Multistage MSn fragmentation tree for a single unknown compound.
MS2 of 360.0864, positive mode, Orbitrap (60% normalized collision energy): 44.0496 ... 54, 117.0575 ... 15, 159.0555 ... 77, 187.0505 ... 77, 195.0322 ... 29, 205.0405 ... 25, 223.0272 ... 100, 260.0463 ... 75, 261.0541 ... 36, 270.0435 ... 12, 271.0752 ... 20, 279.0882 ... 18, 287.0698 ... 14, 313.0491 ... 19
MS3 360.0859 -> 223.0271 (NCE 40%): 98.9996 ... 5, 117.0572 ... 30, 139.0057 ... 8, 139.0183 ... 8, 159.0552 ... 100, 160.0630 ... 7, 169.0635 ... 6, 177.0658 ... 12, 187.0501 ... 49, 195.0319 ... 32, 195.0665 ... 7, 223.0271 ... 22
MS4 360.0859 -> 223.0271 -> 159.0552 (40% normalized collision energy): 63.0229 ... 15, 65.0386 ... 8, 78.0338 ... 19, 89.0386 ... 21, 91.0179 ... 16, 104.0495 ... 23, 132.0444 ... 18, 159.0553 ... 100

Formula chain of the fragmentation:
C16H15ClN5O3+ -(C6H7N3O)-> C10H8ClN2O2+ -(CHClO)-> C9H7N2O+
ADDUCT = [M+H]+
FORMULA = C16H14ClN5O3
SMILES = NC(=O)c1ccc(NC(=O)c2ccc(Cl)c(N3CCNC3=O)c2)cn1
